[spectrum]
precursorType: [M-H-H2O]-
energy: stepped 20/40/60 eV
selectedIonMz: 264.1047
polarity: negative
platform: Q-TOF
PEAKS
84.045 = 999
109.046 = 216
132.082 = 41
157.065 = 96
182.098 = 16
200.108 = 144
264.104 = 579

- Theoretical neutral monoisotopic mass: 283.1242
- Which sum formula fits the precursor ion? C14H18NO2S-
- Fragment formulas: 84.045 C4H6NO-
- What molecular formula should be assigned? C14H21NO3S
- Canonical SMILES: C1CCCC1(O)CN(C)S(=O)(=O)Cc1ccccc1
